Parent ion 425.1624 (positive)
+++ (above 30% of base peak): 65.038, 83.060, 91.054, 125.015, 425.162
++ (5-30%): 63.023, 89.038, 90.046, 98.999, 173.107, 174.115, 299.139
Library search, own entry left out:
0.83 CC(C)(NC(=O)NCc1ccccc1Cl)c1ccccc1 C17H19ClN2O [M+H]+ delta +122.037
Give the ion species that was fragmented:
[M+H]+
exact_mass_neutral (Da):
424.1554
What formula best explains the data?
C24H25ClN2O3
Hallmark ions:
125.015 = chlorobenzyl; 91.054 = benzyl/tropylium
Report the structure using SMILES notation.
O=c1cc(CN2CCN(Cc3ccccc3)CC2)occ1OCc1cccc(Cl)c1
Instrument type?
Orbitrap ID-X, MSn scans merged into one pseudo-MS2
Collision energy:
stepped or merged NCE 20/30/40/60
